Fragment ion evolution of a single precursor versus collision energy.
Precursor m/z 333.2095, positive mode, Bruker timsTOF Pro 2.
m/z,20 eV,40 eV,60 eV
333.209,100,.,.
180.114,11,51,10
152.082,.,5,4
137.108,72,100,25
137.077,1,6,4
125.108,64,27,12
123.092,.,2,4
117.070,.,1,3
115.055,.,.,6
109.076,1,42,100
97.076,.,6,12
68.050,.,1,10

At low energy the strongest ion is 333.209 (C18H26FN4O+), but at high energy 109.076 (C6H9N2+) outgrows it.
- Anyone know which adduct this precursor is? [M+H]+
- Molecular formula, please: C18H25FN4O
- Structure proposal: CCn1nc(C)c(CNC(=O)NC(C)c2ccc(F)c(C)c2)c1C
